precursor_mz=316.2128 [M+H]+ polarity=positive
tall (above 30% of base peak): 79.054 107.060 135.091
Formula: C17H25N5O
Smiles: OC1CC(Cn2cccn2)CC1NCc1cc(C2CCC2)[nH]n1
Instrument: Orbitrap ID-X
Collision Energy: 60% (normalized)
